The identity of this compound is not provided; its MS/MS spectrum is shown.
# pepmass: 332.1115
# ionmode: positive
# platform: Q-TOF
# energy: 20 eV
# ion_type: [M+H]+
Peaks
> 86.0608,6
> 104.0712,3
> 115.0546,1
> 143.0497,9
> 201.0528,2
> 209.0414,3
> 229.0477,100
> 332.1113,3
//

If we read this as [M+H]+, the neutral should be 332.1115 - 1.0073 = 331.1042 Da.
10 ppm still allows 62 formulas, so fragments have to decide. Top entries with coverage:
C10H14FN7O5 +0.5 ppm, 100%
C15H16F3NO4 +3.3 ppm, 100%
C13H13N7O4 +4.0 ppm, 100%
Coverage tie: C15H16F3NO4 and C13H13N7O4. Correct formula C15H16F3NO4, mass error +3.3 ppm, RDBE 7.
Breaking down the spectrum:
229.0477 C11H8F3O2+, loss of C4H9NO2
209.0414 C11H7F2O2+, loss of C4H10FNO2
143.0497 C10H7O+, loss of C5H10F3NO3
104.0712 C4H10NO2+, loss of C11H7F3O2
86.0608 C4H8NO+, loss of C11H9F3O3
In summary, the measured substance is O=C(O)CCCNC(=O)C1CC1c1ccccc1OC(F)(F)F, of composition C15H16F3NO4.
The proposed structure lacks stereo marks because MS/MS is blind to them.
